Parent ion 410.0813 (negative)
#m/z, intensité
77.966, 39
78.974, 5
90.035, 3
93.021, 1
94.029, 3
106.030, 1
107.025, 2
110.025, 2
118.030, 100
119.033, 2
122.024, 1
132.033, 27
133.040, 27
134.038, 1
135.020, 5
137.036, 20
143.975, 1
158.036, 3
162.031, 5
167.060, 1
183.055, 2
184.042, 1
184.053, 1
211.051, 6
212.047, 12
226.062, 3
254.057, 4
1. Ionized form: [M-H]-
2. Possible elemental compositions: C20H17N3O5S (-0.8 ppm), C11H16F6N5O3P (-2.2 ppm), C22H19Cl2N3O (-4.7 ppm); 208 CHNOPSFCl formulas within 10 ppm
3. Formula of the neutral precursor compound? C20H17N3O5S
4. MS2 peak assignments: 211.051 C12H7N2O2-; 133.040 C7H5N2O-; 132.033 C7H4N2O-; 78.974 HNO2S-; 77.966 NO2S-
5. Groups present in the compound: sulfonamide; benzene ring; furan
6. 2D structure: Cc1oc(S(N)(=O)=O)cc1-c1nc(-c2ccccc2OCc2ccccc2)no1
7. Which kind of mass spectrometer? Bruker timsTOF Pro 2
8. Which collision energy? 60 eV
9. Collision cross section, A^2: 203.0
